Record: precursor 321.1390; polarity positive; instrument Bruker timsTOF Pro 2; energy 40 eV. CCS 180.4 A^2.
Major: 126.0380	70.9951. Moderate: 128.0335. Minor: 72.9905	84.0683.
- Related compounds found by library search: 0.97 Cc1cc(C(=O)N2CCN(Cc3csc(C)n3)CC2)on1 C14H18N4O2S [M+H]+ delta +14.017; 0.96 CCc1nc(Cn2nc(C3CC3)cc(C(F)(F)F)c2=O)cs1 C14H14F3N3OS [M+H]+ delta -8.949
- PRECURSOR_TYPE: [M+H]+
- What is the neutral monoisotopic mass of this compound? 320.1307
- Molecular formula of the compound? C15H20N4O2S
- Fragment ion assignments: 126.0380 C6H8NS+
- What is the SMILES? CCc1nc(CN2CCN(C(=O)c3cc(C)no3)CC2)cs1
- Compound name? 1-[(2-ethyl-1,3-thiazol-4-yl)methyl]-4-(3-methyl-1,2-oxazole-5-carbonyl)piperazine
